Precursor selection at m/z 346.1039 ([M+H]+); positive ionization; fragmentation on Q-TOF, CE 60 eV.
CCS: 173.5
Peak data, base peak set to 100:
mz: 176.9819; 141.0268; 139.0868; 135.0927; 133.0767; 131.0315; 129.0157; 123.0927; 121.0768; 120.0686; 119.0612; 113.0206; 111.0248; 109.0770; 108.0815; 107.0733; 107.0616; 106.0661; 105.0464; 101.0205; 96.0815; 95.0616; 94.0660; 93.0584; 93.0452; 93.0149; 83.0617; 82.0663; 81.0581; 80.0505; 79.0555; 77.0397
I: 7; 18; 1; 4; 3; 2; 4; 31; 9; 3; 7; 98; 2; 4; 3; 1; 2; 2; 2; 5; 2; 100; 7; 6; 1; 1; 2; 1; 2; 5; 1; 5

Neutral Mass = 345.0959
Precursor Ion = C14H18F2N3O3S+
Fragments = 176.9819 C6H3F2O2S+; 120.0686 C7H8N2+; 113.0206 C6H3F2+
Formula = C14H17F2N3O3S
Rdbe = 7
Groups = alcohol, sulfonamide, benzene ring, pyrazole, aryl fluoride
Smiles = Cn1cc(CC(CO)CNS(=O)(=O)c2cc(F)ccc2F)cn1
